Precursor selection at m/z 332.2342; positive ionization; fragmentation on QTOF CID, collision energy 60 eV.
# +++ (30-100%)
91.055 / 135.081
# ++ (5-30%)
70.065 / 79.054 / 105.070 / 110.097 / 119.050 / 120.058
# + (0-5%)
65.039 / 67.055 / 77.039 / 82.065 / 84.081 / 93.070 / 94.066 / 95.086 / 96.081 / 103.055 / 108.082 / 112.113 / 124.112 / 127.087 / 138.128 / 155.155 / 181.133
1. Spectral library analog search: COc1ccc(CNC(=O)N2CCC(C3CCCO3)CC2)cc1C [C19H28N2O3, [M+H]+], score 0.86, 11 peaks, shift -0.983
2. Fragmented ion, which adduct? [M+H]+
3. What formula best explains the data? C19H29N3O2
4. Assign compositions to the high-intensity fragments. 135.081 C9H11O+, 119.050 C8H7O+, 110.097 C7H12N+, 105.070 C8H9+, 91.055 C7H7+
5. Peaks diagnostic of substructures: 91.055 = benzyl/tropylium; 77.039 = phenyl
6. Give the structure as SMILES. COc1ccc(CNC(=O)N2CCCC3CN(C)CCC32)cc1C
